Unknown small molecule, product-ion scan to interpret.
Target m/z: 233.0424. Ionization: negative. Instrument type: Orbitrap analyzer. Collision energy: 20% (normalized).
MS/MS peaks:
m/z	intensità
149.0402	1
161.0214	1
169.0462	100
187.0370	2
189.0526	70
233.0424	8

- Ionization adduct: [M-H]-
- Empirical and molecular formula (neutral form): C10H9F3O3
- What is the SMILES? CC(O)(C(=O)O)c1cccc(C(F)(F)F)c1
